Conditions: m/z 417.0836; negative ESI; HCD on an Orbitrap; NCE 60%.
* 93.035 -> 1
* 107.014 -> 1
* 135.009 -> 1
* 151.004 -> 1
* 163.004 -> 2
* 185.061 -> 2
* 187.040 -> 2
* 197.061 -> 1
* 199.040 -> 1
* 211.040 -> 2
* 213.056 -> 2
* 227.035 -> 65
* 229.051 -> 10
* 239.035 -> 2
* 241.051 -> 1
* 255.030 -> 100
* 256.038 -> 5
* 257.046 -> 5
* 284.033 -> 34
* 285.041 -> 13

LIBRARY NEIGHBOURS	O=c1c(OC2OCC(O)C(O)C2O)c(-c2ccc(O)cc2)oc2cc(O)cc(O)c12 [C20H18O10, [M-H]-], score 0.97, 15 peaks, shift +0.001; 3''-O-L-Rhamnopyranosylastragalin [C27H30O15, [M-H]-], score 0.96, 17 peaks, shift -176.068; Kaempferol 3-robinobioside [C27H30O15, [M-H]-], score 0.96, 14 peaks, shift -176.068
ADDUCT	[M-H]-
FORMULA	C20H18O10
NEUTRAL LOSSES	C5H8O4 (an anhydropentose) to 285.041
GROUPS	phenol; alcohol; benzene ring
SMILES	O=c1c(OC2OC(CO)C(O)C2O)c(-c2ccc(O)cc2)oc2cc(O)cc(O)c12
NAME	Juglanin
